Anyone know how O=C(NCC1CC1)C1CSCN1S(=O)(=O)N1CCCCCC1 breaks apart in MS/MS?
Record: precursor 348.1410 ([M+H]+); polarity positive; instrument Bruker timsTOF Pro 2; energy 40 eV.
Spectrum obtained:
moderate, 5-30%: [72.0444 [C3H6NO+] / 76.0196 [C5H2N+] / 81.0702 [C6H9+] / 84.0439 [C4H6NO+] / 84.0811 [C5H10N+] / 85.0403 / 86.0055 [C3H4NS+] / 95.0592 [C5H7N2+] / 100.0232 [C4H6NS+] / 124.0746 [C7H10NO+] / 126.0934 [C7H12NO+] / 143.0696 / 146.0641 [C6H12NOS+] / 167.9798 / 194.9919]
major, >30%: [88.0220 [C3H6NS+] / 98.0964 [C6H12N+] / 100.1122 [C6H14N+] / 104.0173 [C3H6NOS+] / 162.0593 [C6H12NO2S+]]
Collision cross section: 178.0
